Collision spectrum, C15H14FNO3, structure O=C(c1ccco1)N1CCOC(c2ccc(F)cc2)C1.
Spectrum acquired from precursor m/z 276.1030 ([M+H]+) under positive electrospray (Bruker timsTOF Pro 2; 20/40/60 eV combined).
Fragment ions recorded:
over 30%: 95.0132 [C5H3O2+]
5 to 30%: 109.0451 [C7H6F+], 123.0245 [C7H4FO+], 139.0394 [C7H7O3+], 146.0531 [C10H7F+], 161.0765, 164.0873 [C10H11FN+], 189.0716, 276.1035 [C15H15FNO3+]
up to 5%: 133.0453 [C9H6F+], 135.0610 [C9H8F+], 167.0508
Collision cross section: 161.3
